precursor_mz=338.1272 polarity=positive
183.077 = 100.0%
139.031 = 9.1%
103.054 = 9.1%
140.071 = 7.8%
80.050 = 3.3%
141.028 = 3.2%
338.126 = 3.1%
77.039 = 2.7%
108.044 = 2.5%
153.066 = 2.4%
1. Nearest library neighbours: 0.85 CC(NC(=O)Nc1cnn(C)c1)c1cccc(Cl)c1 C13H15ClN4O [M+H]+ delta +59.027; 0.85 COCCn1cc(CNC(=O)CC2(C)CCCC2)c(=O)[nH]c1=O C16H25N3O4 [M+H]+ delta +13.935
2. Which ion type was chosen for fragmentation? [M+H]+
3. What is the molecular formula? C16H20ClN3O3
4. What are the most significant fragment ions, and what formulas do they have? 183.077 C8H11N2O3+, 139.031 C8H8Cl+, 103.054 C8H7+
5. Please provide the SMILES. COCCn1cc(CNC(C)c2ccccc2Cl)c(=O)[nH]c1=O
6. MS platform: Bruker timsTOF Pro 2
7. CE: 20/40/60 eV combined
8. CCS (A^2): 177.4
